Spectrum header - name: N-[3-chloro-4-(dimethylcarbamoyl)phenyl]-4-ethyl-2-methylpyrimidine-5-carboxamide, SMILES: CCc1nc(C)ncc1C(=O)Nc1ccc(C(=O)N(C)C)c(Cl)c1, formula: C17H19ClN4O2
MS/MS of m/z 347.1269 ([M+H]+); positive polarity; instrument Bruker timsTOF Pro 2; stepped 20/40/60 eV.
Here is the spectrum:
Product m/z	relative abundance %
302.070	100
149.072	59
347.128	37
121.077	7
154.006	5
108.045	4
154.990	3
80.050	3
72.045	2
CCS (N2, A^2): 174.1
